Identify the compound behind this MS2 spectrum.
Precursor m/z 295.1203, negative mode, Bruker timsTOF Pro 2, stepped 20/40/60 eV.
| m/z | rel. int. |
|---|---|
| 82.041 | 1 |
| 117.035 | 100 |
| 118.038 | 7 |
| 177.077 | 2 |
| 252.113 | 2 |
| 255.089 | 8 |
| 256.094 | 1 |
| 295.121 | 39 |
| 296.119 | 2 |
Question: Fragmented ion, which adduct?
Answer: [M-H]-
Question: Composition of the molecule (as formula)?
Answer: C16H16N4O2
Question: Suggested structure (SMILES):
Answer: Cc1nnc(CNC(=O)c2coc3ccccc23)n1C1CC1
Question: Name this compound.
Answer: N-[(4-cyclopropyl-5-methyl-4H-1,2,4-triazol-3-yl)methyl]-1-benzofuran-3-carboxamide
